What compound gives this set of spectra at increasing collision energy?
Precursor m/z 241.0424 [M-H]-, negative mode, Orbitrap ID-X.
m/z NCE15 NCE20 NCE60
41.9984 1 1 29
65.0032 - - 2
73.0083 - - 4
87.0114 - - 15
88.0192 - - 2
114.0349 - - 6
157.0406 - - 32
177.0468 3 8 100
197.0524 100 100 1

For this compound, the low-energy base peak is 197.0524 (C9H7F2N2O-) and the high-energy base peak is 177.0468 (C9H6FN2O-).
1. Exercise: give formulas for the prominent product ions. 197.0524 C9H7F2N2O-; 177.0468 C9H6FN2O-; 157.0406 C9H5N2O-; 41.9984 CNO-
2. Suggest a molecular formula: C10H8F2N2O3
3. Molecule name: 2,4-difluoro-5-(2-oxoimidazolidin-1-yl)benzoic acid
4. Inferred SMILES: Fc1cc(F)c(N2CCNC2=O)cc1C(=O)O
